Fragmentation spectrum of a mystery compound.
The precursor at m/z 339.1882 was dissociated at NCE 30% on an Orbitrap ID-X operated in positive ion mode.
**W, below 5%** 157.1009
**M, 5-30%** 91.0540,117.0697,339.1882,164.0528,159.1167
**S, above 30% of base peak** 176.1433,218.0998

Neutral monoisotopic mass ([M+H]+): 339.1882 - 1.0073 = 338.1809 Da
Of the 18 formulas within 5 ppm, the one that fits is C21H26N2S (-2.2 ppm, RDBE 10).
Identify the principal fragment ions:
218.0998 C13H16NS+, loss of C8H11N
176.1433 C12H18N+, loss of C9H9NS
164.0528 C9H10NS+, loss of C12H17N
159.1167 C12H15+, loss of C9H12N2S
157.1009 C12H13+, loss of C9H14N2S
117.0697 C9H9+, loss of C12H18N2S
91.0540 C7H7+, loss of C14H20N2S; benzyl/tropylium
Compound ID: 4-benzyl-N-(3,5-dimethylphenyl)piperidine-1-carbothioamide; molecular formula C21H26N2S; SMILES S=C(Nc1cc(C)cc(C)c1)N1CCC(Cc2ccccc2)CC1
